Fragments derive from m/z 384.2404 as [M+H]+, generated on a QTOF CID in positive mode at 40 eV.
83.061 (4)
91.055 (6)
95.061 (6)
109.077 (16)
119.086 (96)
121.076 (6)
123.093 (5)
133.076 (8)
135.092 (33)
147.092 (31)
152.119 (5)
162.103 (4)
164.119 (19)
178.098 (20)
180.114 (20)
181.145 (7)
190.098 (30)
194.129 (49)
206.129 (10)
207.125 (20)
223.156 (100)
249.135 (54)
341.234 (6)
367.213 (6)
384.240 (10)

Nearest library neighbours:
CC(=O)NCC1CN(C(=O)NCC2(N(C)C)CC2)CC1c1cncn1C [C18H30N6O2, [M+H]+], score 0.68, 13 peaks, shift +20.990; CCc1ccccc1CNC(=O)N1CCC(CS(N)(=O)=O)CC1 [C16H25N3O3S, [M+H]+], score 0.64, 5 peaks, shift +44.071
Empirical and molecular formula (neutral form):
C21H29N5O2
Annotated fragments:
249.135 C12H17N4O2+, 223.156 C11H19N4O+, 194.129 C10H16N3O+, 190.098 C10H12N3O+, 180.114 C9H14N3O+, 147.092 C9H11N2+, 135.092 C8H11N2+, 119.086 C9H11+
Product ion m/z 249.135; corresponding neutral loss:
C9H13N
Candidate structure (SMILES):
CCc1cccc(CNC(=O)N2CC(CNC(C)=O)C(c3cncn3C)C2)c1
